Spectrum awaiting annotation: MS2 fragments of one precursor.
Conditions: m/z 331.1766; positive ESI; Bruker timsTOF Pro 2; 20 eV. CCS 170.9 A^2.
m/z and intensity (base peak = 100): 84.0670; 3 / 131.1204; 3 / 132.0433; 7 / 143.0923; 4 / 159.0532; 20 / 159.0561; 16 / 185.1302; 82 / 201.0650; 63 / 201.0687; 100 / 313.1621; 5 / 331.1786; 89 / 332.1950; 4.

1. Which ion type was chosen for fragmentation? [M+H]+
2. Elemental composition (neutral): C17H22N4O3
3. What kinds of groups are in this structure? amide; alcohol; tertiary amine; benzene ring; piperazine
4. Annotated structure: O=C(CCn1ncc(=O)c2ccccc21)N1CCN(CCO)CC1
